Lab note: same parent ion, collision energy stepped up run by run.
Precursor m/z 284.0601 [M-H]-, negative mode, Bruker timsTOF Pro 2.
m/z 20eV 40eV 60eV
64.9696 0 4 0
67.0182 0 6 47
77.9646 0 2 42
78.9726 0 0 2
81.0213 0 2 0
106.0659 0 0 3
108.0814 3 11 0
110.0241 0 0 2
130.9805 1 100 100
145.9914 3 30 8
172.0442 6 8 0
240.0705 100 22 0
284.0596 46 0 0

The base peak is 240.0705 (C11H14NO3S-) when the collision energy is low and 130.9805 (C4H3O3S-) when it is high.
FRAGMENTS: 240.0705 C11H14NO3S-, 145.9914 C4H4NO3S-, 130.9805 C4H3O3S-, 108.0814 C7H10N-, 77.9646 NO2S-, 67.0182 C4H3O-
FORMULA: C12H15NO5S
SMILES: O=C(O)C12CCCC1CN(S(=O)(=O)c1ccoc1)C2
